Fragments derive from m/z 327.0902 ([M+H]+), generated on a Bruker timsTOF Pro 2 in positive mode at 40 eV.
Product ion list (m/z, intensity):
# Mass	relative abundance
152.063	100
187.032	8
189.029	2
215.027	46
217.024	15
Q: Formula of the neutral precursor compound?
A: C18H15ClN2O2
Q: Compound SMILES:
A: Cc1noc(C)c1NC(=O)c1cc(-c2ccccc2)ccc1Cl
